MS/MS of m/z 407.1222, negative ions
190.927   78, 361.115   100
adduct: [M+HCOO]-
neutral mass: 362.1235
candidate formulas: C9H24ClFN8S2 (+0.6 ppm), C13H25ClF2N2O3S (-0.7 ppm), C17H22N4OS2 (+1.4 ppm), C12H26O10S (-1.9 ppm), C12H23FO11 (+4.3 ppm); 53 CHNOPSFCl formulas within 5 ppm
formula: C17H22N4OS2
fragments: 361.115 C17H21N4OS2-
neutral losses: CH2O2 (formic acid from the adduct) to 361.115
groups: amide; thioether; piperidine; thiophene; pyrimidine
smiles: Nc1nc(SCC(=O)N2CCCCC2)nc2sc3c(c12)CCCC3
name: 2-[(4-amino-5,6,7,8-tetrahydro-[1]benzothiolo[2,3-d]pyrimidin-2-yl)sulfanyl]-1-piperidin-1-ylethanone
instrument: Orbitrap ID-X
collision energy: NCE 20%
